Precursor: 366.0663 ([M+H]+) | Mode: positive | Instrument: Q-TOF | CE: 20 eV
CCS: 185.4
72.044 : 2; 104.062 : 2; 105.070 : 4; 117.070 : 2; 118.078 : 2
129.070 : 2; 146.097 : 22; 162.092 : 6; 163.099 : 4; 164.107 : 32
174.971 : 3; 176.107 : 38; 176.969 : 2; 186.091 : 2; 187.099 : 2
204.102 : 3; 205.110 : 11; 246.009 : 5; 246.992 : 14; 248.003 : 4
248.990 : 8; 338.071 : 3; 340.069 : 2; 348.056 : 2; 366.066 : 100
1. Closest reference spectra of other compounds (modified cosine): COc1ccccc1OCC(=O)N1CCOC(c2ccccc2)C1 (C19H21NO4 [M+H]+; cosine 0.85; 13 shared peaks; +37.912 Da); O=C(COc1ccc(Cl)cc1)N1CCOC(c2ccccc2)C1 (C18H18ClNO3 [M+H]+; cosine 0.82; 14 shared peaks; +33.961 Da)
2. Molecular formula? C18H17Cl2NO3
3. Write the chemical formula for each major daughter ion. 176.107 C11H14NO+, 164.107 C10H14NO+, 146.097 C10H12N+
4. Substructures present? amide; benzene ring; morpholine; aryl chloride
5. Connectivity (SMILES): O=C(COc1cc(Cl)ccc1Cl)N1CCOC(c2ccccc2)C1
6. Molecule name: 2-(2,5-dichlorophenoxy)-1-(2-phenylmorpholin-4-yl)ethan-1-one
